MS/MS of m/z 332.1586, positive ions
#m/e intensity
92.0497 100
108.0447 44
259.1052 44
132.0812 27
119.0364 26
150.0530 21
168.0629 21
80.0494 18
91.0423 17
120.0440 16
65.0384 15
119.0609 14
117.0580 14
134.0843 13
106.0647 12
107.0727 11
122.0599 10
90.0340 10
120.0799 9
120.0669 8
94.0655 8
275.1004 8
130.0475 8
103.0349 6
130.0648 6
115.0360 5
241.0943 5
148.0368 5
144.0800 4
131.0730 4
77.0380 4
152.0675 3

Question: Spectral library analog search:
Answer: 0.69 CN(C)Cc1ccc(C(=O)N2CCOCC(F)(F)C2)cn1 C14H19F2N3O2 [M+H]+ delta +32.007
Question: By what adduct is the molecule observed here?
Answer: [M+H]+
Question: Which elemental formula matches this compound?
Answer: C15H20F3N3O2
Question: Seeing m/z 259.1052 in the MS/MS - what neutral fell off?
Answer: C3H7NO
Question: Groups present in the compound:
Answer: amide; alcohol; tertiary amine; pyridine; piperidine; trifluoromethyl
Question: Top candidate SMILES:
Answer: FC(F)(F)C1(O)CCCN(C(=O)c2ccc(CN(C)C)nc2)C1
Question: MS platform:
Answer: Bruker timsTOF Pro 2
Question: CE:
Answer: 60 eV
Question: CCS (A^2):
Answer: 178.0
